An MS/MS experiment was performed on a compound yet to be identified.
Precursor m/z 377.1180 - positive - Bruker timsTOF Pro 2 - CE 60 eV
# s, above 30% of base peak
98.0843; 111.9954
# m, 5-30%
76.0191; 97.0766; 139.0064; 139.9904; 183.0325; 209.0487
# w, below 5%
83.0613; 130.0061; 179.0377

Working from [M+H]+: M = 377.1180 - 1.0073 = 376.1107 Da.
Elemental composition C18H18ClFN4O2 (+1.3 ppm, RDBE 11), picked from 133 formulas within 10 ppm.
Formulas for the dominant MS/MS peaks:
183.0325 C8H8ClN2O+, loss of C10H11FN2O
111.9954 C5H3ClN+, loss of C13H16FN3O2
98.0843 C5H10N2+, loss of C13H9ClFN2O2
97.0766 C5H9N2+, loss of C13H10ClFN2O2
Fragment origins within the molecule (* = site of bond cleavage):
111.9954 *c1ccc(Cl)cn1
98.0843 *CN1CCN(*)CC1
97.0766 *CN1CCN(*)CC1
Best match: O=C(CN1CCN(C(=O)c2ccc(Cl)cn2)CC1)Nc1ccc(F)cc1 [C18H18ClFN4O2]
